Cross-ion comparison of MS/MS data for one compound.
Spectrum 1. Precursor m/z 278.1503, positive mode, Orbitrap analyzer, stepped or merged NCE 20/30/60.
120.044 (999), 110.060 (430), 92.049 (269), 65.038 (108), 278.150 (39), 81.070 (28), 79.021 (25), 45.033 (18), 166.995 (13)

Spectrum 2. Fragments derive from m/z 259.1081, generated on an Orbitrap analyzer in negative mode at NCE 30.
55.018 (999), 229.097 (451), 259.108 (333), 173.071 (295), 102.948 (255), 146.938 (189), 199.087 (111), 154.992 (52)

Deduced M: 260.1165 from 278.1503 as [M+NH4]+, 260.1154 from 259.1081 as [M-H]-.
{"formula": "C14H16N2O3", "fragments": "from the [M+NH4]+ precursor, 120.044 C7H6NO+, 92.049 C6H6N+, 65.038 C5H5+", "smiles": "CN1Cc2c(NC(=O)C3(C)COC3)cccc2C1=O"}
